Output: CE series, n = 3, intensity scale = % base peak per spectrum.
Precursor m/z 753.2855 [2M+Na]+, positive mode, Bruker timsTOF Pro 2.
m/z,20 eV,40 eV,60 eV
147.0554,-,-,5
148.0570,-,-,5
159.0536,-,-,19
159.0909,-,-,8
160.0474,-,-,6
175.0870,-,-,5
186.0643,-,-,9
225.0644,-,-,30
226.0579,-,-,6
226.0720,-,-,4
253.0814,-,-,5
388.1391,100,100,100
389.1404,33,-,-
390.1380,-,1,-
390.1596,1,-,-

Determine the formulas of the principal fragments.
388.1391 C19H19N5NaO3+; 225.0644 C11H10N2NaO2+; 159.0536 C7H8N2NaO+
State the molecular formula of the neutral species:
C19H19N5O3
Write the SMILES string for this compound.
Cc1cnn(Cc2cc(C(=O)Nc3ccccc3N3CCCC3=O)no2)c1
